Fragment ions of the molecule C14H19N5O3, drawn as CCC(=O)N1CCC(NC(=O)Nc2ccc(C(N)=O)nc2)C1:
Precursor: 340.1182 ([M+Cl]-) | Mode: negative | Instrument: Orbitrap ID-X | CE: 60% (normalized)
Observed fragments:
41.9981/5 = CNO-; 93.0453/21 = C5H5N2-; 136.0510/100 = C6H6N3O-
